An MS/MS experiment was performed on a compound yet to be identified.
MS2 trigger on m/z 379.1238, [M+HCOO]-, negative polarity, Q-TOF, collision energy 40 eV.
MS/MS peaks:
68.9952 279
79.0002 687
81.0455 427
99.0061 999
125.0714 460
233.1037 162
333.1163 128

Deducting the [M+HCOO]- adduct from the precursor gives 379.1238 - 44.9982 = 334.1256 Da.
Mass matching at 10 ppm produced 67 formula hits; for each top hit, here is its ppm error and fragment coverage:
C13H17F3N4O3 +1.0 ppm, 100%
C11H19F5N4S +1.6 ppm, 100%
C10H18F4N4O4 -2.5 ppm, 100%
C8H18ClF3N8O +3.5 ppm, 100%
Fragment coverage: C13H17F3N4O3 equals C11H19F5N4S. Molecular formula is C13H17F3N4O3 (+1.0 ppm, RDBE 6).
With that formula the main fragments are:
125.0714 C6H9N2O-, loss of C8H9F3N2O4
99.0061 C2H2F3O-, loss of C12H16N4O4
81.0455 C4H5N2-, loss of C10H13F3N2O5
79.0002 C2HF2O-, loss of C12H17FN4O4
68.9952 CF3-, loss of C13H18N4O5
Interpreted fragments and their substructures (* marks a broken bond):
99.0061 *OCC(F)(F)F
81.0455 *c1cnn(C)c1
68.9952 *C(F)(F)F
With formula C13H17F3N4O3, the structure that explains the spectrum is Cn1cc(C(=O)NC2CCN(C(=O)OCC(F)(F)F)CC2)cn1.
